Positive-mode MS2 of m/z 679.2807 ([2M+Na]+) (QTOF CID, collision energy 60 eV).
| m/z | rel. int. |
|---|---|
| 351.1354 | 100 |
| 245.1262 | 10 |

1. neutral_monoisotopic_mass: 328.1457
2. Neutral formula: C15H24N2O4S
3. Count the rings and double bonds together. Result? 5
4. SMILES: Cc1occc1C(=O)N1CCCC(CNS(=O)(=O)C(C)C)C1
